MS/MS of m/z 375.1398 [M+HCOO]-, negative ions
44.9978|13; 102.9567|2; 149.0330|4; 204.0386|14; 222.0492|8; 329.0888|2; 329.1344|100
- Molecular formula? C13H17F3N6O
- Inferred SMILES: CCc1nn(C)cc1NC(=O)NCc1cc(C(F)(F)F)nn1C
- Instrument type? Orbitrap ID-X
- Energy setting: NCE 20
